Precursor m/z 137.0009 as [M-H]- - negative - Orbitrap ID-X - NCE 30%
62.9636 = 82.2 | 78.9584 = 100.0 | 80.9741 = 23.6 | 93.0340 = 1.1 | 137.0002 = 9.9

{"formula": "C3H7O4P", "fragments": "80.9741 H2O3P-, 78.9584 O3P-, 62.9636 O2P-", "class": "Organic phosphonic acids", "groups": "epoxide", "smiles": "C1(C)OC1P(=O)(O)O", "name": "Fosfomycin", "main_genus": "Streptomyces"}
